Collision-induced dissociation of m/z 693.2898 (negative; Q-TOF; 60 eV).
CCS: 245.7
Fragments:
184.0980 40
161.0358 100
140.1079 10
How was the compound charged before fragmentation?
[2M-H]-
Exact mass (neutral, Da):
347.1481
Anyone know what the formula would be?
C17H21N3O5
Q: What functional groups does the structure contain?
carboxylic acid, amide, benzene ring, pyrimidine
Annotation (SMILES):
CCCCC(NC(=O)CCn1c(=O)[nH]c(=O)c2ccccc21)C(=O)O
Substance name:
2-[3-(2,4-dioxo-1,2,3,4-tetrahydroquinazolin-1-yl)propanamido]hexanoic acid
